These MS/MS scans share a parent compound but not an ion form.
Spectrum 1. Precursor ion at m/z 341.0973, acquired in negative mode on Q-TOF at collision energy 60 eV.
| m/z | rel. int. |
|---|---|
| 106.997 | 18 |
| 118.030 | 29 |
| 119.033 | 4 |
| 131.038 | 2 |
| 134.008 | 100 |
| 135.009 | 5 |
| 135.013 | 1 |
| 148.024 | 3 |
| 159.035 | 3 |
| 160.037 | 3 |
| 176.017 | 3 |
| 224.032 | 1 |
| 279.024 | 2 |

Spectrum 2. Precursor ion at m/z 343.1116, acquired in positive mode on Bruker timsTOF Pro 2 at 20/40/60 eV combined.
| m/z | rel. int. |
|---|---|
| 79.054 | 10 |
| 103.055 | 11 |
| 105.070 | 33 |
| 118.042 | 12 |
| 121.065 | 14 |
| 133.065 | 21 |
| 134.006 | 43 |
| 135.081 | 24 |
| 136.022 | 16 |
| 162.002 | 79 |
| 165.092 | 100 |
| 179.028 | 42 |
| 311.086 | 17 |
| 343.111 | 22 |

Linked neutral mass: 342.1046 from 341.0973 as [M-H]-, 342.1043 from 343.1116 as [M+H]+
{"formula": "C18H18N2O3S", "fragments": "from the [M+H]+ precursor, 179.028 C8H7N2OS+, 165.092 C10H13O2+, 162.002 C8H4NOS+, 134.006 C7H4NS+, 105.070 C8H9+", "smiles": "c1nc2ccc(C(=O)NC(COC)c3cccc(OC)c3)cc2s1", "name": "N-[2-methoxy-1-(3-methoxyphenyl)ethyl]-1,3-benzothiazole-6-carboxamide"}
